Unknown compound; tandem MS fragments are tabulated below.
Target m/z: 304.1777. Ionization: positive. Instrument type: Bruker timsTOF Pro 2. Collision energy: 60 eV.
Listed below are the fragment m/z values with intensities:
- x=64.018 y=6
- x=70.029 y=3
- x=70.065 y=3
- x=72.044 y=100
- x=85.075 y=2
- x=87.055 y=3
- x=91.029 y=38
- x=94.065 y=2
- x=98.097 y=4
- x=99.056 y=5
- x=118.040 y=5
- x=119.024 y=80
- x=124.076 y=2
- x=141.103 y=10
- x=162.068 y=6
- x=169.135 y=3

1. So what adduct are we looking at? [M+H]+
2. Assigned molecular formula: C15H21N5O2
3. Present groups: amide, nitrile, urea, piperazine
4. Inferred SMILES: CN(C)C(=O)N1CCN(C(=O)c2cc(C#N)c[nH]2)C(C)(C)C1
